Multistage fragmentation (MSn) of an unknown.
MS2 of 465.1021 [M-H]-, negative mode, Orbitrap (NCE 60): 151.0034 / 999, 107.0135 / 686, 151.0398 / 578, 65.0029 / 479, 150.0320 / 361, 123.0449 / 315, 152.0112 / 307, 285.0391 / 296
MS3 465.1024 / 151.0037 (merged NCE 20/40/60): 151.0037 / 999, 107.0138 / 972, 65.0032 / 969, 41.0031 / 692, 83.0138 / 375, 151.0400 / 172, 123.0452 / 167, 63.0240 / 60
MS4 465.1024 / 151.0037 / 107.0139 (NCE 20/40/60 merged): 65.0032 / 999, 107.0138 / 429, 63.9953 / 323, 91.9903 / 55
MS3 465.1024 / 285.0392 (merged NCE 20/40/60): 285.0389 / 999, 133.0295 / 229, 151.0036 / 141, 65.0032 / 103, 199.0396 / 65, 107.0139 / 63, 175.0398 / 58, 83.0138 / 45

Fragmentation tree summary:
C21H21O12-, minus C14H18O8 gives C7H3O4-, minus CO2 gives C6H3O2-
C21H21O12-, minus C6H12O6 gives C15H9O6-
1. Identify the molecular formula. C21H22O12
2. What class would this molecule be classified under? Flavonoid glycosides
3. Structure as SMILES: O=C1c2c(O)cc(O)cc2OC(c2ccc(O)c(O)c2)C1OC1OC(CO)C(O)C(O)C1O
4. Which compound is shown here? Taxifolin-3-glucoside
